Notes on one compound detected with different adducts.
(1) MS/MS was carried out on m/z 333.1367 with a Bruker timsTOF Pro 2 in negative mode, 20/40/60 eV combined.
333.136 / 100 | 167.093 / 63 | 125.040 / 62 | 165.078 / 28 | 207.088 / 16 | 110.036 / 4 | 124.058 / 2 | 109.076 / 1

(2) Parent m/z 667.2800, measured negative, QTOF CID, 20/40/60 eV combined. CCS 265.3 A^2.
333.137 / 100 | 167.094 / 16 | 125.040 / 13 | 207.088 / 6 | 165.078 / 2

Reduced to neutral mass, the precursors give 334.1440 from 333.1367 as [M-H]-; 334.1436 from 667.2800 as [2M-H]-.
Based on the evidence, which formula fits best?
C16H19FN4O3
Top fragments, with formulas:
from the [2M-H]- precursor, 333.137 C16H18FN4O3-, 207.088 C9H11N4O2-, 167.094 C7H11N4O-, 125.040 C7H6FO-
Top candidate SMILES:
c1cc(C)cc(OCC(=O)N2CCC(c3nc(=O)[nH][nH]3)CC2)c1F
